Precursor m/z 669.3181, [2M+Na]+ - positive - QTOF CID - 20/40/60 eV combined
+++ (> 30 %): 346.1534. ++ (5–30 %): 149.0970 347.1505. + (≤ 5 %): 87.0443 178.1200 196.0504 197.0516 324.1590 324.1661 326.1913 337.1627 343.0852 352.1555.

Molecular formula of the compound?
C19H21N3O2
Which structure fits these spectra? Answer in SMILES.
c12ccccc1c(=O)[nH]c(N(C)Cc1cc(C)c(OC)c(C)c1)n2
